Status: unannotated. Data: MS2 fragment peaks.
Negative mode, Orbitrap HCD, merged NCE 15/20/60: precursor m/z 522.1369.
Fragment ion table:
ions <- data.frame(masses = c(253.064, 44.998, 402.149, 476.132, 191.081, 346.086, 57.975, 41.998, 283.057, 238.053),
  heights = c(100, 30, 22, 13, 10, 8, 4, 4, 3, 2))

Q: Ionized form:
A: [M+HCOO]-
Q: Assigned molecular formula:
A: C22H27N3O5S2
Q: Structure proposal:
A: CCCCN1C(SCC(=O)NCc2cccc(OC)c2OC)=NS(=O)(=O)c2ccccc21
